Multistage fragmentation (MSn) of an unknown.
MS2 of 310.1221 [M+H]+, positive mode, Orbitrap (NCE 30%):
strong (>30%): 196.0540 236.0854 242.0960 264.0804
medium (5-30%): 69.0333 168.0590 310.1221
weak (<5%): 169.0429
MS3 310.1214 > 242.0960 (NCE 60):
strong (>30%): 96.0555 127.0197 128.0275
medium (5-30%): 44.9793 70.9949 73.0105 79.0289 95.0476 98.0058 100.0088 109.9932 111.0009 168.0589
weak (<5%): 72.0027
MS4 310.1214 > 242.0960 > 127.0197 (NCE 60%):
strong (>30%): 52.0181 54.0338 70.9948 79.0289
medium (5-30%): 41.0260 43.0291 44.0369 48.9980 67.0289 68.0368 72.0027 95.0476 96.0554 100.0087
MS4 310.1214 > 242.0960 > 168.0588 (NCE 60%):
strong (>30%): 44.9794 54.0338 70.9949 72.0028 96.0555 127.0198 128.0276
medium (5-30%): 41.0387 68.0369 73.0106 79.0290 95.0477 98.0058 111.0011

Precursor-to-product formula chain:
C14H20N3O3S+ -(C4H4O)-> C10H16N3O2S+ -(C6H11O2)-> C4H5N3S+
C14H20N3O3S+ -(C4H4O)-> C10H16N3O2S+ -(C3H6O2)-> C7H10N3S+
1. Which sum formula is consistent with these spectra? C14H19N3O3S
2. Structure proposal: CCOC(=O)C(CC)Sc1ccc(NC(=O)C2CC2)nn1
